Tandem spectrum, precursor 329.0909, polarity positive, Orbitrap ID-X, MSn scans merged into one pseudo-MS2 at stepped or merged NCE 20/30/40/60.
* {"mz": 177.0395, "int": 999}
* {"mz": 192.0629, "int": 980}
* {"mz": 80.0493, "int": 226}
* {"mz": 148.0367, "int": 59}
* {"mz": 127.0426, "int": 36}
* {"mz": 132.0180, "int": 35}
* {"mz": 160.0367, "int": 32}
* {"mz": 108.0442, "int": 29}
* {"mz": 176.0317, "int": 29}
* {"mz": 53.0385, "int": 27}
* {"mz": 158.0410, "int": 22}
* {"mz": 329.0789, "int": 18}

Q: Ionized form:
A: [M+H]+
Q: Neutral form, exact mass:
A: 328.0835
Q: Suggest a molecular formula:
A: C15H12F4N2O2
Q: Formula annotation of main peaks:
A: 192.0629 C8H9F3NO+, 177.0395 C7H6F3NO+, 160.0367 C7H5F3N+, 148.0367 C6H5F3N+, 132.0180 C6H3F3+
Q: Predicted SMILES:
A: COc1ccc(C(F)(F)F)cc1NC(=O)Nc1ccccc1F
